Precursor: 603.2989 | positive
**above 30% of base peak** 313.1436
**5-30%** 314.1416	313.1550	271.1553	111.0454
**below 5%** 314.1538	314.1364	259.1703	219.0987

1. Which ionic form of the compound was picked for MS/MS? [2M+Na]+
2. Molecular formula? C15H19FN4O
3. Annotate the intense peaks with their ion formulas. 313.1436 C15H19FN4NaO+, 271.1553 C15H19N4O+
4. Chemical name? 4-(dimethylamino)-2-fluoro-N-methyl-N-[(1-methyl-1H-imidazol-2-yl)methyl]benzamide
5. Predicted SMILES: CN(Cc1nccn1C)C(=O)c1ccc(N(C)C)cc1F
6. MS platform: Bruker timsTOF Pro 2
7. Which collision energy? 60 eV
8. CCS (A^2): 248.5
